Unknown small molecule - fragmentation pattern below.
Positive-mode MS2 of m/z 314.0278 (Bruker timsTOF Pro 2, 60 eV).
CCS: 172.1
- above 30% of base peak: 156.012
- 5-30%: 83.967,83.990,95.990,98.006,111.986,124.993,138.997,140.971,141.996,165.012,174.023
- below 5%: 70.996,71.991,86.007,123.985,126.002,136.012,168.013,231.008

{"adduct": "[M+H]+", "formula": "C11H11N3O4S2", "smiles": "COCc1nc(C(=O)NCc2nc(C(=O)O)cs2)cs1"}
